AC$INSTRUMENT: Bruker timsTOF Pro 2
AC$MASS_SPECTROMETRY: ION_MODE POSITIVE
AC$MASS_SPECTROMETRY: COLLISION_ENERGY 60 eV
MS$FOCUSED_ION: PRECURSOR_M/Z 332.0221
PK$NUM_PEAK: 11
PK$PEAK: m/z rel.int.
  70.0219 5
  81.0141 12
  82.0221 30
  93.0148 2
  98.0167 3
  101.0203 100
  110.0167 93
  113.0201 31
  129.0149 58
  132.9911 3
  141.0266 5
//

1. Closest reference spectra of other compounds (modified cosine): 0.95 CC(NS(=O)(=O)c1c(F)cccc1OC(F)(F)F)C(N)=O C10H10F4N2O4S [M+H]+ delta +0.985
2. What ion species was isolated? [M+H]+
3. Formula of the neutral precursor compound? C10H9F4NO5S
4. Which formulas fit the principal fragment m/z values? 110.0167 C6H3FO+; 81.0141 C5H2F+
5. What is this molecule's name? 2-[2-fluoro-6-(trifluoromethoxy)benzenesulfonamido]propanoic acid
6. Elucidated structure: N(C(C)C(=O)O)S(=O)(=O)c1c(F)cccc1OC(F)(F)F
